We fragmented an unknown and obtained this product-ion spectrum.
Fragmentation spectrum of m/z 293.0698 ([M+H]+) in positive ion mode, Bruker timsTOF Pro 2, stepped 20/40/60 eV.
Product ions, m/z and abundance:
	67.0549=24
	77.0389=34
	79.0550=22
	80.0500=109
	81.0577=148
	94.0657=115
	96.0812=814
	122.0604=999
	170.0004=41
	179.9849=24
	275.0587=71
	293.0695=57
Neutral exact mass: 292.0615
Give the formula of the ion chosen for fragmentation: C14H14ClN2O3+
Major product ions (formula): 122.0604 C7H8NO+; 96.0812 C6H10N+; 81.0577 C5H7N+
m/z 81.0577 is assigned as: C5H7N+
If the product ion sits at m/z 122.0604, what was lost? C7H6ClNO2
Are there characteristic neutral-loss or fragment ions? 77.0389 = phenyl
Formula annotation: C14H13ClN2O3
Unsaturation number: 9
Present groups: carboxylic acid; amide; benzene ring; aryl chloride
Inferred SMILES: Cc1ccc(C(=O)Nc2ccc(Cl)c(C(=O)O)c2)n1C
